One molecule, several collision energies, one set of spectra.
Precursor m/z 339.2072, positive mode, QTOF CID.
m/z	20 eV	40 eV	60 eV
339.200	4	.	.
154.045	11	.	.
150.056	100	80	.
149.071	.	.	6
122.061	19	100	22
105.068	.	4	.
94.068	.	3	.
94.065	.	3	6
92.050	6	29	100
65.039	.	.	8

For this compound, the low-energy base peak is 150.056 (C8H8NO2+) and the high-energy base peak is 92.050 (C6H6N+).
adduct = [M+H]+
fragments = 150.056 C8H8NO2+, 122.061 C7H8NO+, 92.050 C6H6N+
formula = C21H26N2O2
smiles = Cc1cccc(C2(CNC(=O)Cn3cccc(C)c3=O)CCCC2)c1
